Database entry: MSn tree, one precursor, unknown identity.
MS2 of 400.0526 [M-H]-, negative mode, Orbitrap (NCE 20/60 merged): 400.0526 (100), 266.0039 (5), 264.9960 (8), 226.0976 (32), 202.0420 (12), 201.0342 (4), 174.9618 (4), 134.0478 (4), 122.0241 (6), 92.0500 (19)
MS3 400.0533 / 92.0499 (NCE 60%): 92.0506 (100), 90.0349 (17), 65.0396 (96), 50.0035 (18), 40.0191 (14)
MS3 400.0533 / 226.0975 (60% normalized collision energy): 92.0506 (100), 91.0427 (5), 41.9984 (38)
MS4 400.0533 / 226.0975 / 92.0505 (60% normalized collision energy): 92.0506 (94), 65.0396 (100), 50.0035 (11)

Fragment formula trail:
C19H15ClN3O3S-, minus C13H9ClN2O3S gives C6H6N-
C19H15ClN3O3S-, minus C6H3ClO2S gives C13H12N3O-, minus C7H6N2O gives C6H6N-
{"formula": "C19H16ClN3O3S", "smiles": "O=C(NCc1ccccn1)c1ccc(NS(=O)(=O)c2cccc(Cl)c2)cc1"}
